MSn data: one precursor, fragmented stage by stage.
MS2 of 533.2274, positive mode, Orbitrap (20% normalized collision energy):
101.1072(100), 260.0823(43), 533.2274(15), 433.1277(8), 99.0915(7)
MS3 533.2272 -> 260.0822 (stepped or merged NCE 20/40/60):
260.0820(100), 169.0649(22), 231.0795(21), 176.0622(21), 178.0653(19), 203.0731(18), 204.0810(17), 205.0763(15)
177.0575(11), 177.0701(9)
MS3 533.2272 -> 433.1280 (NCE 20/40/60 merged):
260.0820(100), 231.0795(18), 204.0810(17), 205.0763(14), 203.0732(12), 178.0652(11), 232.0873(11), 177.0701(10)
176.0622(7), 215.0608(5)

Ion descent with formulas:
C29H28F3N6O+ -(C13H18F3N3)-> C16H10N3O+
C29H28F3N6O+ -(C5H12N2)-> C24H16F3N4O+
Identify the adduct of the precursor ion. [M+H]+
Anyone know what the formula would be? C29H27F3N6O
Structure, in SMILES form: Cc1ccc(C(=O)Nc2ccc(CN3CCN(C)CC3)c(C(F)(F)F)c2)cc1C#Cc1cnc2[nH]ncc2c1
